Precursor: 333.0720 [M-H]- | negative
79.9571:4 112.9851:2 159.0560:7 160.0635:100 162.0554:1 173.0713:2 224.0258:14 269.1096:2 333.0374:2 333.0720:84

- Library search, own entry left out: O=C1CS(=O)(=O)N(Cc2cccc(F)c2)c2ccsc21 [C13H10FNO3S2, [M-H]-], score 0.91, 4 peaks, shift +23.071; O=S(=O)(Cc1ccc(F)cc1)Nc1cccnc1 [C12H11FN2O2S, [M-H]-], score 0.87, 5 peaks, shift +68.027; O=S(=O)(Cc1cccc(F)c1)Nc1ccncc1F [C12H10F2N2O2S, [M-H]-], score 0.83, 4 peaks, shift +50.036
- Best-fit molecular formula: C16H15FN2O3S
- Predicted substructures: lactam, aniline nitrogen, sulfonamide, benzene ring, aryl fluoride
- What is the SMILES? CN1C(=O)Cc2cc(NS(=O)(=O)Cc3ccc(F)cc3)ccc21
- MS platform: Orbitrap ID-X
- Which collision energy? NCE 20/45/60 merged
